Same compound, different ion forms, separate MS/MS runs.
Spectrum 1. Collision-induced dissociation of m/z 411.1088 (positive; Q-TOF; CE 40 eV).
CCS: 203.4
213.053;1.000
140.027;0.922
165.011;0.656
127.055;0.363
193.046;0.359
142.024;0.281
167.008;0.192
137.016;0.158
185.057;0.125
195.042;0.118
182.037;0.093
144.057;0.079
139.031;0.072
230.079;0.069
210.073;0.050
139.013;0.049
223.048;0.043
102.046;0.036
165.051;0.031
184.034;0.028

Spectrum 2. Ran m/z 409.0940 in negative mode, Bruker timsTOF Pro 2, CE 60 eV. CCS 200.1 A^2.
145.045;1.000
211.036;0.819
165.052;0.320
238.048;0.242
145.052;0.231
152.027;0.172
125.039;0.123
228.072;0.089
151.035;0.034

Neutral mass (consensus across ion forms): 410.1015 from 411.1088 as [M+H]+; 410.1013 from 409.0940 as [M-H]-
{"formula": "C20H18ClF3N2O2", "fragments": "from the [M+H]+ precursor, 213.053 C11H8F3O+; 193.046 C11H7F2O+; 165.011 C9H6ClO+; 140.027 C7H7ClN+; 127.055 C10H7+", "smiles": "c1cc(C(F)(F)F)ccc1C1CC1C(=O)NC(CC(N)=O)c1cccc(Cl)c1"}
